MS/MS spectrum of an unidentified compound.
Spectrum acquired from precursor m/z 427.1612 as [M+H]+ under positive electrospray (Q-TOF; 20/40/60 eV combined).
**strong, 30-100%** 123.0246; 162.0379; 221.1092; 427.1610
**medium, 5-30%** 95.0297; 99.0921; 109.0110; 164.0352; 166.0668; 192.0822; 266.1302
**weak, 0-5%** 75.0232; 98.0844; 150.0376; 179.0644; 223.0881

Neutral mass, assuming [M+H]+: 427.1612 - 1.0073 = 426.1539 Da.
Mass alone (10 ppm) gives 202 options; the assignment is C22H23FN4O2S, error +3.2 ppm, RDBE 13.
What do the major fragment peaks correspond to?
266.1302 C13H17FN3O2+, loss of C9H7NS
221.1092 C12H14FN2O+, loss of C10H10N2OS
166.0668 C9H9FNO+, loss of C13H15N3OS
123.0246 C7H4FO+, loss of C15H20N4OS
95.0297 C6H4F+, loss of C16H20N4O2S
Formula C22H23FN4O2S - structure O=C(CN1CCN(C(=O)c2cccc(F)c2)CC1)NCCc1nc2ccccc2s1.
